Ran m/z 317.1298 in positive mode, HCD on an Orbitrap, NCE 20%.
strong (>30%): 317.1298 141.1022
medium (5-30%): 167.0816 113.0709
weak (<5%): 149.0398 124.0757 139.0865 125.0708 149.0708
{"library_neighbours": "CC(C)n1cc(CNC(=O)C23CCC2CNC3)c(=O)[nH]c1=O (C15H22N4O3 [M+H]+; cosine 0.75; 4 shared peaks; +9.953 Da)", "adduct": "[M+H]+", "formula": "C17H17FN2O3", "fragments": "167.0816 C8H11N2O2+; 141.1022 C7H13N2O+; 113.0709 C5H9N2O+", "smiles": "O=C1CC2(CCN(C(=O)Cc3coc4cc(F)ccc34)C2)CN1"}
